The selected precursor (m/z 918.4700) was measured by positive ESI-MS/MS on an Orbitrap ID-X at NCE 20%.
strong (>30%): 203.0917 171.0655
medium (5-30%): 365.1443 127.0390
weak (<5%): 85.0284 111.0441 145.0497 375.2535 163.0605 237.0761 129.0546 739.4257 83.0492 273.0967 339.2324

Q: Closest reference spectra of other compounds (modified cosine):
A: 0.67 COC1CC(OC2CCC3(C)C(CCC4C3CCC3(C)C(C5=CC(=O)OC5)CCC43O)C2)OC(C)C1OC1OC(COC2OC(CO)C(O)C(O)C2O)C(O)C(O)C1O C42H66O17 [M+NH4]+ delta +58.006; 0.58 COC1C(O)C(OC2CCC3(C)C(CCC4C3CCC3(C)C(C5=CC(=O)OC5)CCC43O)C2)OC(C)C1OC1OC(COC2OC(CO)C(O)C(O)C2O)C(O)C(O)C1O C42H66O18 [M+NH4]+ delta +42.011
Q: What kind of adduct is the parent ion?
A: [M+NH4]+
Q: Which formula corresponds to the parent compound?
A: C44H68O19
Q: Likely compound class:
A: Lipids and lipid-like molecules > Steroids and steroid derivatives > Steroid lactones
Q: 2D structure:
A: COC1CC(OC2CCC3(C)C(CCC4C3CCC3(C)C(C5=CC(=O)OC5)C(OC(C)=O)CC43O)C2)OC(C)C1OC1OC(COC2OC(CO)C(O)C(O)C2O)C(O)C(O)C1O
Q: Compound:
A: challenge-055
Q: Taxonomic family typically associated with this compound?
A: Apocynaceae
